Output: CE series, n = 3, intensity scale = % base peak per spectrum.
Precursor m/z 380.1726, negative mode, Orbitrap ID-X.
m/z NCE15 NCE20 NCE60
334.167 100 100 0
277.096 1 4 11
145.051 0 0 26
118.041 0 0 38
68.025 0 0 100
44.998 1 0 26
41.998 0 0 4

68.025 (C2H2N3-) becomes the base peak at high energy, while 334.167 (C19H20N5O-) holds that role at low energy.
ADDUCT: [M+HCOO]-
FORMULA: C19H21N5O
SMILES: CC(C)(C)C(NC(=O)c1ccnc(-n2cncn2)c1)c1ccccc1
